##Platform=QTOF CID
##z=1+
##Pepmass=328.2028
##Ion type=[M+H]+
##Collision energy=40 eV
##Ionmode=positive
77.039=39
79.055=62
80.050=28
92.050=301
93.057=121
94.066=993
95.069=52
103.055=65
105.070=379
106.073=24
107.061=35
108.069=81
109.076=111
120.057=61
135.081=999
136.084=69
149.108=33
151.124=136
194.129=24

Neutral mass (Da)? 327.1947. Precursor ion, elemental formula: C19H26N3O2+. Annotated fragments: 151.124 C9H15N2+; 135.081 C9H11O+; 109.076 C6H9N2+; 108.069 C6H8N2+; 105.070 C8H9+; 103.055 C8H7+; 94.066 C6H8N+; 92.050 C6H6N+. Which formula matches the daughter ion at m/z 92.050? C6H6N+. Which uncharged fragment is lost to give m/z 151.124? C10H11NO2. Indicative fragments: 77.039 = phenyl. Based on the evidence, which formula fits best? C19H25N3O2. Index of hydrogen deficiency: 9. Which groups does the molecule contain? methoxy; urea; benzene ring; pyridine. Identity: 3-[1-(2-methoxyphenyl)ethyl]-1-(propan-2-yl)-1-[(pyridin-3-yl)methyl]urea. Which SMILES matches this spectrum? c1ccc(OC)c(C(C)NC(=O)N(Cc2cccnc2)C(C)C)c1.
